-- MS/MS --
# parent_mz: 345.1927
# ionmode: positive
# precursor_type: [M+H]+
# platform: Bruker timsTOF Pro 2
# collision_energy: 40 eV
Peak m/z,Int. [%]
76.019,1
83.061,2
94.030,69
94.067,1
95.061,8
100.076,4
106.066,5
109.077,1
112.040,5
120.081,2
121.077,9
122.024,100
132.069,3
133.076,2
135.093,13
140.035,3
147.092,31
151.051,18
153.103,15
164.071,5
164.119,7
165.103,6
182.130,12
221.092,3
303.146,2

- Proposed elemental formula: C18H24N4O3
- What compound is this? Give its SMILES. CC(C)Oc1ccc(C(=O)N2CC(CO)C(c3cnn(C)c3)C2)nc1
